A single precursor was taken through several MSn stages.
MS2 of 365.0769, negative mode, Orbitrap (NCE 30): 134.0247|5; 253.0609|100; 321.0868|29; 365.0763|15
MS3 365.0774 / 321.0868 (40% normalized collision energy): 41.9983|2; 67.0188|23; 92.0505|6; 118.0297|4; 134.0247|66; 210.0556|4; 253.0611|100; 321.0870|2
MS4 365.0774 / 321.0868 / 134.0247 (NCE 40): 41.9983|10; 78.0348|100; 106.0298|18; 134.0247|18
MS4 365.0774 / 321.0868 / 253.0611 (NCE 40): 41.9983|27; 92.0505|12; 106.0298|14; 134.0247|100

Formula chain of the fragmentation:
C19H13N2O6-, minus CO2 gives C18H13N2O4-, minus C11H9NO2 gives C7H4NO2-
C19H13N2O6-, minus CO2 gives C18H13N2O4-, minus C4H4O gives C14H9N2O3-
1. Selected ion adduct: [M-H]-
2. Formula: C19H14N2O6
3. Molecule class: Benzenoids > Benzene and substituted derivatives > Anilides
4. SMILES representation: c1(NC(=O)c2ccco2)cccc(C(=O)Nc2ccc(O)c(C(=O)O)c2)c1
